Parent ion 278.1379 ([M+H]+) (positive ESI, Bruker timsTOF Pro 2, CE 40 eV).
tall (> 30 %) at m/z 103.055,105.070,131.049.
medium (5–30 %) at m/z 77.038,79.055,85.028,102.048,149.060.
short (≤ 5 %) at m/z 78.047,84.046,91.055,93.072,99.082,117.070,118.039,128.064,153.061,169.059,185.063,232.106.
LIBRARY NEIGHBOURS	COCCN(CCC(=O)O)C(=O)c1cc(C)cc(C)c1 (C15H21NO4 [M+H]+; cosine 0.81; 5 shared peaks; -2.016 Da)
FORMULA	C15H19NO4
FRAGMENTS	149.060 C9H9O2+, 131.049 C9H7O+, 105.070 C8H9+, 103.055 C8H7+, 102.048 C8H6+, 85.028 C4H5O2+, 79.055 C6H7+, 77.038 C6H5+
SMILES	CCOC1CC1C(=O)NCCc1ccc(C(=O)O)cc1
